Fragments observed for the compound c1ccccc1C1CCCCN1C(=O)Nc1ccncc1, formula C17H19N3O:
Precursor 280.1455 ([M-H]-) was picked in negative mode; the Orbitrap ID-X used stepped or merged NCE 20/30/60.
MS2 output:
- faint, <5%: 82.066 [C5H8N-], 93.045 [C5H5N2-], 158.097 [C11H12N-], 159.092 [C10H11N2-]
- moderate, 5-30%: 41.998 [CNO-], 119.025 [C6H3N2O-]
- intense, >30%: 280.145 [C17H18N3O-]
